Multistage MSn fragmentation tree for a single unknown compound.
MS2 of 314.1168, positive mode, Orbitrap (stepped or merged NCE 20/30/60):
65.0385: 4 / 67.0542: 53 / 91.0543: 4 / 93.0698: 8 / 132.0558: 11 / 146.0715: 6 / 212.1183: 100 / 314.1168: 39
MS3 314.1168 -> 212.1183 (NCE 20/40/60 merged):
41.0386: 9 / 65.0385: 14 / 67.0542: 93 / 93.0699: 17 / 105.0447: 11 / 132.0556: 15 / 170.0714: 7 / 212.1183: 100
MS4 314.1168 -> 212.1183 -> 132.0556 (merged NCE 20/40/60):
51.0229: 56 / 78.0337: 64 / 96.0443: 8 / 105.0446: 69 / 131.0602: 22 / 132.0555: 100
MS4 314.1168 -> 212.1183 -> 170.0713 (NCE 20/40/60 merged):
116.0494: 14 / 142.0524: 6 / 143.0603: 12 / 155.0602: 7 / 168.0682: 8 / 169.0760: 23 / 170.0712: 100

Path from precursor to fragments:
C16H17ClN5+ -(C3H3ClN2)-> C13H14N3+ -(C6H8)-> C7H6N3+
C16H17ClN5+ -(C3H3ClN2)-> C13H14N3+ -(C3H6)-> C10H8N3+
{"adduct": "[M+H]+", "formula": "C16H16ClN5", "smiles": "C1C2CCC(CC1n1cc(Cl)cn1)N2c1cccnc1C#N"}
